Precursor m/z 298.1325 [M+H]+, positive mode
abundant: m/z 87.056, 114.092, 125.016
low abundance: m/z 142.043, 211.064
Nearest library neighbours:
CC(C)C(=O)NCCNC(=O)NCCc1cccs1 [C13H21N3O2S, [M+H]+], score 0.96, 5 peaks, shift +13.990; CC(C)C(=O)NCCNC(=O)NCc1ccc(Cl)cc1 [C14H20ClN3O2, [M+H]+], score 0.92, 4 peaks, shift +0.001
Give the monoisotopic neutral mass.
297.1244
Formula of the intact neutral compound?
C14H20ClN3O2
SMILES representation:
C(CNC(=O)C(C)C)NC(=O)NCc1ccccc1Cl
Instrument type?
Bruker timsTOF Pro 2
CE:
40 eV
CCS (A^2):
172.5
